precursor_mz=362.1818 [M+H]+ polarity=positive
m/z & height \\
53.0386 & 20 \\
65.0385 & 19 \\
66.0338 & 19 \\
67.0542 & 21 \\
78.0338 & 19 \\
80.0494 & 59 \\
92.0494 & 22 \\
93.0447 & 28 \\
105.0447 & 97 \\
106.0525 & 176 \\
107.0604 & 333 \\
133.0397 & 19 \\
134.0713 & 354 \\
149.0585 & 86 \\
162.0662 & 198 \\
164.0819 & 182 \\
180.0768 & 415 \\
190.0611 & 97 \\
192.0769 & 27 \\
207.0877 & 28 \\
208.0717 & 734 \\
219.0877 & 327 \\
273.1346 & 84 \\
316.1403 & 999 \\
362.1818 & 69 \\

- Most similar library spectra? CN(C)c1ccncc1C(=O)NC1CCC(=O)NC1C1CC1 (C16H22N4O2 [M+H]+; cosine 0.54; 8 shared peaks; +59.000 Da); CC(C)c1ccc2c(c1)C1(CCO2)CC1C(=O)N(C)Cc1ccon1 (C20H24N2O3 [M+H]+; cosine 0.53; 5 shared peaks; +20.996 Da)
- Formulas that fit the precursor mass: C17H31NO3S2 (0.0 ppm), C17H23N5O4 (-1.3 ppm), C16H31Cl2F2NO (-1.5 ppm); 26 CHNOPSFCl formulas within 5 ppm
- What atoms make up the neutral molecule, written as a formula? C17H23N5O4
- Formula, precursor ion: C17H24N5O4+
- Product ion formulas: 316.1403 C15H18N5O3+; 134.0713 C7H8N3+; 107.0604 C6H7N2+
- Structural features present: amide, carbamate, pyridine, piperidine, pyrazole
- 2D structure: CCOC(=O)NC1CCN(C(=O)c2cc(C)nc3c2c(=O)[nH]n3C)CC1
- Which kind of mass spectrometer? Orbitrap ID-X, MSn scans merged into one pseudo-MS2
- Collision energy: NCE 20/30/40/60 merged
